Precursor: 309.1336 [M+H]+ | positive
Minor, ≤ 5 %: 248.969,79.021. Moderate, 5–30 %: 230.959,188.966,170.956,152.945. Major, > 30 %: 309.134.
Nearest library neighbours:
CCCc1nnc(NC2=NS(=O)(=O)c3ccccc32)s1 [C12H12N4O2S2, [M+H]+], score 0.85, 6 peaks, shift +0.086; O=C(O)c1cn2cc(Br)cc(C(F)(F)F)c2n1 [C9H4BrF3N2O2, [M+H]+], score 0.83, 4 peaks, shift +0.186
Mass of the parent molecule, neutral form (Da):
308.1260
Molecular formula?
C16H20O6
Total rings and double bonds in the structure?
7
Instrument:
Orbitrap ID-X
Collision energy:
NCE 20
